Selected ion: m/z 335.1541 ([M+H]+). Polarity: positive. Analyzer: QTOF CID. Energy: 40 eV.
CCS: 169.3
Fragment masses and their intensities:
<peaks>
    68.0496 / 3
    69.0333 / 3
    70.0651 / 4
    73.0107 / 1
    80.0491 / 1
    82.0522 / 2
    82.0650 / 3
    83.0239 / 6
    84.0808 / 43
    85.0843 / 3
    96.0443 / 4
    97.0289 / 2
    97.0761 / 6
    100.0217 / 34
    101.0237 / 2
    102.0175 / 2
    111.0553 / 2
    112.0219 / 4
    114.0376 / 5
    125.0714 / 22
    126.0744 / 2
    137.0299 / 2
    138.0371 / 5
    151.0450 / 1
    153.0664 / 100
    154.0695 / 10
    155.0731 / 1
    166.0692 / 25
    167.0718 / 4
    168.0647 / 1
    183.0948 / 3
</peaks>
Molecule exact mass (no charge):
334.1463
Can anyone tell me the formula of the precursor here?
C16H23N4O2S+
Interpreted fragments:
153.0664 C7H9N2O2+, 100.0217 C4H6NS+, 84.0808 C5H10N+
Any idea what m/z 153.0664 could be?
C7H9N2O2+
For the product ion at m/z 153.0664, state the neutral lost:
C9H14N2S
Which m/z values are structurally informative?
84.0808 = tetrahydropyridinium (piperidine type)
MolecularFormula:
C16H22N4O2S
Unsaturation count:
8
Structural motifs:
amide; piperidine; thiazole
2D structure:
Cc1csc(C2CCCCN2C(=O)CCCc2nc(C)no2)n1
Identify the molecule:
4-(3-methyl-1,2,4-oxadiazol-5-yl)-1-[2-(4-methyl-1,3-thiazol-2-yl)piperidin-1-yl]butan-1-one
